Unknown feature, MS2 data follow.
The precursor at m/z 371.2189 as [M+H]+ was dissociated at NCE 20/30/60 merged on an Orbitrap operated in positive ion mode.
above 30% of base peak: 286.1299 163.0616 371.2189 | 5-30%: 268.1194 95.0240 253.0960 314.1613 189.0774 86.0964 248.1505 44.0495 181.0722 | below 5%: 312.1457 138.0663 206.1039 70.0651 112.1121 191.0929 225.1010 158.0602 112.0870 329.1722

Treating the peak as [M+H]+ leaves a neutral of 371.2189 - 1.0073 = 370.2116 Da.
The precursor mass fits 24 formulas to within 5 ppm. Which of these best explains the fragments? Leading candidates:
C15H31FN2O7 +0.3 ppm, 57%
C19H26N6O2 -0.3 ppm, 100%
C10H28FN10O2P -0.6 ppm, 63%
C19H34N2OS2 +1.0 ppm, 63%
C11H28ClFN10O -1.0 ppm, 61%
Chosen: C19H26N6O2. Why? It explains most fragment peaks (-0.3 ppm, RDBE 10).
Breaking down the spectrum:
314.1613 C16H20N5O2+, loss of C3H7N
312.1457 C16H18N5O2+, loss of C3H9N
286.1299 C14H16N5O2+, loss of C5H11N
268.1194 C14H14N5O+, loss of C5H13NO
248.1505 C12H18N5O+, loss of C7H9NO
189.0774 C9H9N4O+, loss of C10H18N2O
163.0616 C7H7N4O+, loss of C12H20N2O
86.0964 C5H12N+, loss of C14H15N5O2
44.0495 C2H6N+, loss of C17H21N5O2
Fragments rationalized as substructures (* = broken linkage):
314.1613 *CCN(CC*)c1ncc(C(=O)Nc2ccc(OC)cc2)c(N)n1
248.1505 *C(=O)c1cnc(N2CCN(C(C)C)CC2)nc1N
Result: 4-amino-N-(4-methoxyphenyl)-2-[4-(propan-2-yl)piperazin-1-yl]pyrimidine-5-carboxamide | C19H26N6O2 | COc1ccc(NC(=O)c2cnc(N3CCN(C(C)C)CC3)nc2N)cc1
Closely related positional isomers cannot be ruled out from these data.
